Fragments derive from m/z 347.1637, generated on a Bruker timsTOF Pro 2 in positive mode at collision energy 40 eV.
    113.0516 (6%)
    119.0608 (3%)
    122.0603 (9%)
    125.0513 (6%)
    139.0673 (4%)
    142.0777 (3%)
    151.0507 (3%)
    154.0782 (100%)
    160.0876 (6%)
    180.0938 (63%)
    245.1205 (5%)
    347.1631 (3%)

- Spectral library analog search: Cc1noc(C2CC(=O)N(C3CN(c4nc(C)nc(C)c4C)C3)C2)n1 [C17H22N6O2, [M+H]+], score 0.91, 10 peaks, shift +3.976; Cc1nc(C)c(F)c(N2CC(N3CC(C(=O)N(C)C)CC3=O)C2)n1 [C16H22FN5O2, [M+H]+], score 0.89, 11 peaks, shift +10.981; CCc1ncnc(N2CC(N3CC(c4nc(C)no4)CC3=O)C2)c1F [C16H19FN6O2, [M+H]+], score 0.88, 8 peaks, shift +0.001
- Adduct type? [M+H]+
- State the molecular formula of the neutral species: C16H19FN6O2
- Report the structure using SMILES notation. C1C(=O)N(C2CN(c3nc(C)nc(C)c3F)C2)CC1c1nc(C)no1
